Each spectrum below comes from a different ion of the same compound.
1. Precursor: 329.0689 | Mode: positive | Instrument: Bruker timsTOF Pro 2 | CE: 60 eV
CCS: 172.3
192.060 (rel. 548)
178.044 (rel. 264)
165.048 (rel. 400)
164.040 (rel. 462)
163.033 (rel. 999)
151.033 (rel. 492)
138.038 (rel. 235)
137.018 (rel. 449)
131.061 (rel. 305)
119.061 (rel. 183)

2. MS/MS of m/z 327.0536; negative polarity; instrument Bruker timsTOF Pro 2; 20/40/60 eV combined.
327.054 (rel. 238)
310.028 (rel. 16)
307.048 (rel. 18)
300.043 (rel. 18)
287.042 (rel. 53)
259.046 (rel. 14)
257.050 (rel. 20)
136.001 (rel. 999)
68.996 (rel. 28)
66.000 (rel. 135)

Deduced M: 328.0616 from 329.0689 as [M+H]+; 328.0609 from 327.0536 as [M-H]-.
Anyone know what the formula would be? C13H11F3N4OS
Fragment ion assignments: from the [M+H]+ precursor, 165.048 C8H9N2S+; 163.033 C8H7N2S+; 151.033 C7H7N2S+
Candidate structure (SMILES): Cc1sc2ncnc(NCc3cc(C(F)(F)F)on3)c2c1C
